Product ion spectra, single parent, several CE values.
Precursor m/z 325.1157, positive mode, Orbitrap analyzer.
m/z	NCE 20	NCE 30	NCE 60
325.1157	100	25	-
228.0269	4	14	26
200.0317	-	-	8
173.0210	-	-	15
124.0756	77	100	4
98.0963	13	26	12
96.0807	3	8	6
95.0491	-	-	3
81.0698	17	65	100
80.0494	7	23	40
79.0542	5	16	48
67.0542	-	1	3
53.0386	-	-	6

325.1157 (C16H16F3N2O2+) dominates at low energy and 81.0698 (C6H9+) at high energy.
What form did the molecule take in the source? [M+H]+
Molecular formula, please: C16H15F3N2O2
Elucidated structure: O=C(c1cc2ccc(OC(F)(F)F)cc2[nH]1)N1CC2CCC1C2
